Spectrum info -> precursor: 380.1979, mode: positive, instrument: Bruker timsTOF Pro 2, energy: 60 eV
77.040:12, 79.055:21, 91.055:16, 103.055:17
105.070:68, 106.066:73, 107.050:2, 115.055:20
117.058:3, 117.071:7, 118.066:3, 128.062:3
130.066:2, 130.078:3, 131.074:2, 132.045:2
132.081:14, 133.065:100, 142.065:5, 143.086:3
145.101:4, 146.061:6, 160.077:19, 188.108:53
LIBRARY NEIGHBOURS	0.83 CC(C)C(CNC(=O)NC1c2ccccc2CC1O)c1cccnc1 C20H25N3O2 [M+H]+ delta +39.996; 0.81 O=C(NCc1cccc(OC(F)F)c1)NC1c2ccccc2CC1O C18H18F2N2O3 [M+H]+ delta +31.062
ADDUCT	[M+H]+
FORMULA	C22H25N3O3
PRECURSOR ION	C22H26N3O3+
FRAGMENTS	133.065 C9H9O+; 106.066 C7H8N+; 105.070 C8H9+
DIAGNOSTIC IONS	91.055 = benzyl/tropylium; 77.040 = phenyl
SMILES	O=C(NCc1cccc(NC(=O)C2CCC2)c1)NC1c2ccccc2CC1O
